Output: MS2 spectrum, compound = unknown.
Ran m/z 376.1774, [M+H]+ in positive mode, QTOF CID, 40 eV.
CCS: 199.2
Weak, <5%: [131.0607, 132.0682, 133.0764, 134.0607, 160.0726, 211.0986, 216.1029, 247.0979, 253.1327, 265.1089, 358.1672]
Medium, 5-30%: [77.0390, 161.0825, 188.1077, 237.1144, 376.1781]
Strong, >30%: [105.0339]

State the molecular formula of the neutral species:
C21H21N5O2
Structural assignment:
O=C(Nc1cc(-c2ccncc2)n[nH]1)C1CCN(C(=O)c2ccccc2)CC1
